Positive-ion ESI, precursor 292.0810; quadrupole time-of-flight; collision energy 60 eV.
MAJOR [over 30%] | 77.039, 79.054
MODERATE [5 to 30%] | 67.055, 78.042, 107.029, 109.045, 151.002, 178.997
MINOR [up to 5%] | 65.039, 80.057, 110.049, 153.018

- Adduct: [M+H]+
- Anyone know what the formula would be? C15H14FNO2S
- Elucidated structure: O=C(NC1CC2CCC1O2)c1cc2cc(F)ccc2s1
